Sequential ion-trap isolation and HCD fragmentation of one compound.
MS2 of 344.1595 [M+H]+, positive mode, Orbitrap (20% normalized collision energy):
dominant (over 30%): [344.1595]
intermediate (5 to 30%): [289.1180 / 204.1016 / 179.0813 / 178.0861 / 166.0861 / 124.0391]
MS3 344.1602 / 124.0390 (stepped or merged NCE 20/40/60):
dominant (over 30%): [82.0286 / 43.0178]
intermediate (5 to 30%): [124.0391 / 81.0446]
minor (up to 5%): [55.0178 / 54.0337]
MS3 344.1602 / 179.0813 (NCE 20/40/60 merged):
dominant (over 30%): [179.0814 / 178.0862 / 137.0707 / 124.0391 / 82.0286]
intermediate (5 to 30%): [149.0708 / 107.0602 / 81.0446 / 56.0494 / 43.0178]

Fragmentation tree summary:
C18H22N3O4+, minus C12H16N2O2 gives C6H6NO2+
C18H22N3O4+, minus C9H11NO2 gives C9H11N2O2+
formula	C18H21N3O4
smiles	Cc1noc(C)c1C(=O)N1CC(Oc2cc(C)n(C3CC3)c(=O)c2)C1
